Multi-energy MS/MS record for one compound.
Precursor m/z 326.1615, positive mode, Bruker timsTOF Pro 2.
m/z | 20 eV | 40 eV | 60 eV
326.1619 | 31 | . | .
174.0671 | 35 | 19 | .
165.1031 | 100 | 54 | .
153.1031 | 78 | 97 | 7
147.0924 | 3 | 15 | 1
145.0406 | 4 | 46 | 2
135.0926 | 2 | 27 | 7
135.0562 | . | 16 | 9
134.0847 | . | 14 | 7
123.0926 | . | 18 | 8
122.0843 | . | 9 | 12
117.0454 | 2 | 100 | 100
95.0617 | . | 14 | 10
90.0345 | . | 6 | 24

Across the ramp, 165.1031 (C9H13N2O+) is the base peak at the low end and 117.0454 (C7H5N2+) at the high end.
Ion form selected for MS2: [M+H]+
What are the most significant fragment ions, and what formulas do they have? 174.0671 C9H8N3O+, 165.1031 C9H13N2O+, 153.1031 C8H13N2O+, 147.0924 C9H11N2+, 145.0406 C8H5N2O+, 135.0926 C8H11N2+, 135.0562 C7H7N2O+, 134.0847 C8H10N2+
Which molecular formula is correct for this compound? C17H19N5O2
Identify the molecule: 5-cyano-6-methyl-N-{[(2R,3S)-2-(1-methyl-1H-pyrazol-5-yl)oxolan-3-yl]methyl}pyridine-2-carboxamide
Proposed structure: Cc1nc(C(=O)NCC2CCOC2c2ccnn2C)ccc1C#N
